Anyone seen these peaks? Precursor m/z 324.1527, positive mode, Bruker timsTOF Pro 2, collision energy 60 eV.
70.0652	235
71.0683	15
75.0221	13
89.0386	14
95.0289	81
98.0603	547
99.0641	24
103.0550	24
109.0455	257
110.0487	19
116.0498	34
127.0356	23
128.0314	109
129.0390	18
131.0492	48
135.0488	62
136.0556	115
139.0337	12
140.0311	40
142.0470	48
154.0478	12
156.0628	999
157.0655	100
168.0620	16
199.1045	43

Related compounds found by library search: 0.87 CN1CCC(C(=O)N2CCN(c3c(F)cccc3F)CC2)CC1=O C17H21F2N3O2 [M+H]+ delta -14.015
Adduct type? [M+H]+
Possible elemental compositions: C13H20F3N3O3 (-0.8 ppm), C16H19F2N3O2 (+2.8 ppm), C9H22N7O4P (-5.2 ppm), C18H26ClNS (-6.3 ppm); 35 CHNOPSFCl formulas within 10 ppm
Formula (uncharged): C16H19F2N3O2
Determine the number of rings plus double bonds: 8
What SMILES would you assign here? O=C1CCCC(C(=O)N2CCN(c3c(F)cccc3F)CC2)N1
